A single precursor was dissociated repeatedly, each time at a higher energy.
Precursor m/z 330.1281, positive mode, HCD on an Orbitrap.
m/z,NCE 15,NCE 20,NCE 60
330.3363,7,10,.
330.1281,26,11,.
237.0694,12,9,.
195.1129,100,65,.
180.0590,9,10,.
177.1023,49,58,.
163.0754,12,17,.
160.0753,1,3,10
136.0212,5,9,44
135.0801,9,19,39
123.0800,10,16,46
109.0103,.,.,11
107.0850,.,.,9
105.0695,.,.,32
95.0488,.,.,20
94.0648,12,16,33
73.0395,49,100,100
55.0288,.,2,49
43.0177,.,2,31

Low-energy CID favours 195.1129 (C10H15N2O2+), whereas high-energy CID favours 73.0395 (C2H5N2O+).
Which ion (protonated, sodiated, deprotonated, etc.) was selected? [M+H]+. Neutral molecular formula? C17H19N3O2S. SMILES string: Cc1ccc(C)c(OCC(=O)NNC(=S)Nc2ccccc2)c1.
